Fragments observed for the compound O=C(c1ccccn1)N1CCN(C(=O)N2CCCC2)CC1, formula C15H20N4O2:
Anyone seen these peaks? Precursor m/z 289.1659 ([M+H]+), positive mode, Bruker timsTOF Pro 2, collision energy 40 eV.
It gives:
70.066 4 C4H8N+
78.034 58 C5H4N+
98.061 100 C5H8NO+
106.030 27 C6H4NO+
218.093 6 C11H12N3O2+
